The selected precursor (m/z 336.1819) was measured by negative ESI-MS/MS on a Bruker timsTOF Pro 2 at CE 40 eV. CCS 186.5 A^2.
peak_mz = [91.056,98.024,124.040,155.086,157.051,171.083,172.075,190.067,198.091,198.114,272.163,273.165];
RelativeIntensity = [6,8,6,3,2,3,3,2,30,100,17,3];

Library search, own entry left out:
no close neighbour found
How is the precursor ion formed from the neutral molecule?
[M+HCOO]-
What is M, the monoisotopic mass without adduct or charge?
291.1834
Formulas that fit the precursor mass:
C17H25NO3 (+0.9 ppm), C15H27F2NS (+1.6 ppm), C14H26FNO4 (-3.1 ppm), C12H26ClN5O (+3.8 ppm), C11H26N5O2P (+4.4 ppm); 9 CHNOPSFCl formulas within 10 ppm
Identify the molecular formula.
C17H25NO3
Deduced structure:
CC(C)(C)OC1CC(NC(=O)C(O)Cc2ccccc2)C1
